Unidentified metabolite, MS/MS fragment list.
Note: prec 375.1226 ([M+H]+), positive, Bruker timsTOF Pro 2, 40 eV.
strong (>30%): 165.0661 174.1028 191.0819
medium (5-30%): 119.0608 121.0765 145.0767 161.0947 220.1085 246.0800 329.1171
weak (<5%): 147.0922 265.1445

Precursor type [M+H]+; M(neutral) = 375.1226 - 1.0073 = 374.1153 Da.
Accurate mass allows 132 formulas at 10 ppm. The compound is C18H19ClN4O3 (+2.0 ppm, 11 rings plus double bonds).
Identify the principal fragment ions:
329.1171 C17H18ClN4O+, loss of formic acid (or H2O + CO) (CH2O2)
220.1085 C11H14N3O2+, loss of C7H6ClNO
191.0819 C10H11N2O2+, loss of C8H9ClN2O
174.1028 C10H12N3+, loss of C8H8ClNO3
165.0661 C8H9N2O2+, loss of C10H11ClN2O
145.0767 C9H9N2+, loss of C9H11ClN2O3
119.0608 C7H7N2+, loss of C11H13ClN2O3
Which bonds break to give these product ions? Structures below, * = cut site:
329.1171 *c1cccc(N2CCN(CC(=O)Nc3ccc(Cl)cc3)CC2)n1
220.1085 *CN1CCN(c2cccc(C(=O)O)n2)CC1
191.0819 *CCN(CC*)c1cccc(C(=O)O)n1
174.1028 *CN1CCN(c2cccc(*)n2)CC1
It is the C18H19ClN4O3 compound drawn as O=C(CN1CCN(c2cccc(C(=O)O)n2)CC1)Nc1ccc(Cl)cc1.
